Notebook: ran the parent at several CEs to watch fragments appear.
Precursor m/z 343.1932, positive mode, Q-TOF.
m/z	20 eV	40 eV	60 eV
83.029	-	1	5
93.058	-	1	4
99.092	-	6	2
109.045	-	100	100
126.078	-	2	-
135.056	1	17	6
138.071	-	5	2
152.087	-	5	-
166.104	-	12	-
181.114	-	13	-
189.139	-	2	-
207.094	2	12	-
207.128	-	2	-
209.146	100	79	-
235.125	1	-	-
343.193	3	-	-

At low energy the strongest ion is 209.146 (C12H18FN2+), but at high energy 109.045 (C7H6F+) outgrows it.
adduct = [M+H]+
fragments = 209.146 C12H18FN2+; 207.094 C11H12FN2O+; 181.114 C10H14FN2+; 166.104 C10H13FN+; 135.056 C7H7N2O+; 109.045 C7H6F+
formula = C19H23FN4O
smiles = O=C(NCc1cccnc1)N1CCCN(Cc2ccccc2F)CC1
name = 4-[(2-fluorophenyl)methyl]-N-[(pyridin-3-yl)methyl]-1,4-diazepane-1-carboxamide
